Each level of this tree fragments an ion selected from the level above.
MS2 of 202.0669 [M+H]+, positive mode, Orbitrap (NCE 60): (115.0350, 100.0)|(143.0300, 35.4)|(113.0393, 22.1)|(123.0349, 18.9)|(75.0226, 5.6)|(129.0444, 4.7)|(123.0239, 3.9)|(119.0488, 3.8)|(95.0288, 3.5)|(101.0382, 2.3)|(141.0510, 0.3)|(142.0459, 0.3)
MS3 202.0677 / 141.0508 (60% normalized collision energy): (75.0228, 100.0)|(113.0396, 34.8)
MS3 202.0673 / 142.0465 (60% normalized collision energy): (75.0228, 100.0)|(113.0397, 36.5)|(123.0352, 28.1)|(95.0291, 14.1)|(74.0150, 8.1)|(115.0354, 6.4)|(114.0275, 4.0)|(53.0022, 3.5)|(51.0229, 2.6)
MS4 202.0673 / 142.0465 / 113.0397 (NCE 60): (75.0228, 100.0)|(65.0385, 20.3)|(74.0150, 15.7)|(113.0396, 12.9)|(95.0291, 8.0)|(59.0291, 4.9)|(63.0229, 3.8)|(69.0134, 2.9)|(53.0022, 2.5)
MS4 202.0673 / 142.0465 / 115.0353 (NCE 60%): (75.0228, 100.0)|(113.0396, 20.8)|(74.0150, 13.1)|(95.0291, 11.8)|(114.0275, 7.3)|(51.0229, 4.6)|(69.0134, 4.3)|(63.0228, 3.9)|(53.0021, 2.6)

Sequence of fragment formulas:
C9H10F2NO2+, minus CH3NO2 gives C8H7F2+
C9H10F2NO2+, minus C2H4O2 gives C7H6F2N+, minus CHN gives C6H5F2+
{"formula": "C9H9F2NO2", "smiles": "NC(CC(=O)O)c1ccc(F)cc1F"}
